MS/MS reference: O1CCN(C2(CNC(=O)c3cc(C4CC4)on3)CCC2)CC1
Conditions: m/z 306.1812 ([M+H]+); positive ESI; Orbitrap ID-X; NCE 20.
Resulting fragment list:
88.0757:61 153.0660:46 219.1131:154 306.1815:999
